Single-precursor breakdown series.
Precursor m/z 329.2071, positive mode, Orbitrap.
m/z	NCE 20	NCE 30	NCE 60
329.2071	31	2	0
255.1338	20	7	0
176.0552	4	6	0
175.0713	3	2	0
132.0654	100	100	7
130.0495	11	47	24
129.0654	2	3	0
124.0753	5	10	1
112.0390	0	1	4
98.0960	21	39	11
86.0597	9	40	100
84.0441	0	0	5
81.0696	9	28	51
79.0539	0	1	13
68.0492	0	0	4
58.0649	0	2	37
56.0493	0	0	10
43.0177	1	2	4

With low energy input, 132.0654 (C5H10NO3+) is the prominent product ion; with high energy input, 86.0597 (C4H8NO+) is.
1. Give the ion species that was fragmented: [M+H]+
2. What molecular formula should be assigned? C16H28N2O5
3. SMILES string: CCCCOC1CC(NC(=O)N2CCOC(C(=O)O)C2)C1(C)C
